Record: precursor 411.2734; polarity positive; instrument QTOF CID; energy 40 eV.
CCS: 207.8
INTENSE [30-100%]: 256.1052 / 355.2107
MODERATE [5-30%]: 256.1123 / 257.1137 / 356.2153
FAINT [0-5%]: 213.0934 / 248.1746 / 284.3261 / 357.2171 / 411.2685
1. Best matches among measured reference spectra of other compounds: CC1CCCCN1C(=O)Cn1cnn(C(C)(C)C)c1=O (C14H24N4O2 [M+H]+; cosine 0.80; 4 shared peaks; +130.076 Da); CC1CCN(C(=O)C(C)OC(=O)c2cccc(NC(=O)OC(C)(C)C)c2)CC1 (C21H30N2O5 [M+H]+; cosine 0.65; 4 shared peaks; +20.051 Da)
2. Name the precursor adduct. [M+Na]+
3. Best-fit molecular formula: C22H36N4O2
4. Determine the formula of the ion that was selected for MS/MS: C22H36N4NaO2+
5. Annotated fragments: 355.2107 C18H28N4NaO2+, 256.1052 C12H15N3NaO2+, 248.1746 C14H22N3O+
6. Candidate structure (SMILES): CC(C)(C)Oc1cccc(CN2CCC(NC(=O)NC3CCCCC3)CC2)n1
7. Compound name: 3-(1-{[6-(tert-butoxy)pyridin-2-yl]methyl}piperidin-4-yl)-1-cyclohexylurea
